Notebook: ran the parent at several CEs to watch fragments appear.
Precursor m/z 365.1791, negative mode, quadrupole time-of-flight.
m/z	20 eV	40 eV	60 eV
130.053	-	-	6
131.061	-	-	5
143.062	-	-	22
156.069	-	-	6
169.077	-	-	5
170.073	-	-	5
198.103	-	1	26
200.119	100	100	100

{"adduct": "[M-H]-", "fragments": "200.119 C12H14N3-, 198.103 C12H12N3-, 143.062 C9H7N2-", "formula": "C21H23FN4O", "smiles": "CC(NC(=O)N1CCC(c2nc3ccccc3[nH]2)CC1)c1ccc(F)cc1"}
